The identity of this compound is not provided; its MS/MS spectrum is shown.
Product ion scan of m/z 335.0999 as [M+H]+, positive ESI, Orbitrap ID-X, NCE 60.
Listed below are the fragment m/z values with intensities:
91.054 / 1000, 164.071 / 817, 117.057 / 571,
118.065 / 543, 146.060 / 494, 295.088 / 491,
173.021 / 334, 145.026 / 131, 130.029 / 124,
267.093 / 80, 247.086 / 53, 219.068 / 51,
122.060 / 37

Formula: C17H13F3N2O2
Smiles: CN1C(=O)Cc2cc(NC(=O)c3ccccc3C(F)(F)F)ccc21
